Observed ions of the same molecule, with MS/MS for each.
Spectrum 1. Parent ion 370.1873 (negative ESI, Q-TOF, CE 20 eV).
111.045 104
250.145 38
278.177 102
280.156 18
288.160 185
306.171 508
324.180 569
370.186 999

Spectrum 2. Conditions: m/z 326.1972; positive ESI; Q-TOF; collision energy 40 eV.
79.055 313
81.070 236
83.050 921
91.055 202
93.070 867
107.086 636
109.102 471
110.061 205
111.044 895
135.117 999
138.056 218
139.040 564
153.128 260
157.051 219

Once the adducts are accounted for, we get 325.1891 from 370.1873 as [M+HCOO]-; 325.1899 from 326.1972 as [M+H]+.
Formula: C17H27NO5
Fragments: from the [M+H]+ precursor, 135.117 C10H15+, 111.044 C6H7O2+, 107.086 C8H11+, 93.070 C7H9+, 83.050 C5H7O+
Smiles: O=C(NC1CCOC2(CCCCC2)C1)C1=CC(O)C(O)C(O)C1
